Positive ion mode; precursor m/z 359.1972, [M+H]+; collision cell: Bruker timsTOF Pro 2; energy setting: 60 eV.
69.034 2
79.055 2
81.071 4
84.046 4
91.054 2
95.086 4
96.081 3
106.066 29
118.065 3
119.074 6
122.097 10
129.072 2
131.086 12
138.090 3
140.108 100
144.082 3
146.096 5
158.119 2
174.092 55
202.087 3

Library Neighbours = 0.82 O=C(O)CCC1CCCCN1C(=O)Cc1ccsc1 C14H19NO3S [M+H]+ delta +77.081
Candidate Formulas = C14H32Cl2N4O2 (-0.9 ppm), C20H26N2O4 (+1.9 ppm), C17H30ClF3O2 (+3.6 ppm), C12H27FN4O7 (+9.9 ppm); 55 CHNOPSFCl formulas within 10 ppm
Formula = C20H26N2O4
Groups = carboxylic acid, amide, lactam, benzene ring, piperidine
Smiles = O=C(O)CCC1CCCCN1C(=O)Cc1ccc(N2CCCC2=O)cc1
